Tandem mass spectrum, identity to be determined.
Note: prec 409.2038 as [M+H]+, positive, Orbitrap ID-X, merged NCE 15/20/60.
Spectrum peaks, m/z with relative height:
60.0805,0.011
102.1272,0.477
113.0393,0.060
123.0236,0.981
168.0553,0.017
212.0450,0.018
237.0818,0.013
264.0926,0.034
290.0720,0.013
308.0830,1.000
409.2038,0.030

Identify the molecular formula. C23H25FN4O2. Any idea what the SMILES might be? c1ccccc1-n1ncc(C(=O)N(CCC)CCC)c1NC(=O)c1cccc(F)c1.
